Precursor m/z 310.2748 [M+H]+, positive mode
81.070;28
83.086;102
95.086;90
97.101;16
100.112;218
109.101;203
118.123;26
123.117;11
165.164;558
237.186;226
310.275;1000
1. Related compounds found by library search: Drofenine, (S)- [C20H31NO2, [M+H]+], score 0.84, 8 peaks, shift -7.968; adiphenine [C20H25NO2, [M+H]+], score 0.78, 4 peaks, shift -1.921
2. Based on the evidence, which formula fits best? C19H35NO2
3. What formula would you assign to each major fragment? 237.186 C15H25O2+; 165.164 C12H21+; 109.101 C8H13+; 100.112 C6H14N+; 83.086 C6H11+
4. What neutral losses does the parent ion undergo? C4H11N (diethylamine) to 237.186
5. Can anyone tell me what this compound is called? dicyclomine
6. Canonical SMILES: CCN(CC)CCOC(=O)C1(C2CCCCC2)CCCCC1
7. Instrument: Orbitrap ID-X
8. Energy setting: 20% (normalized)
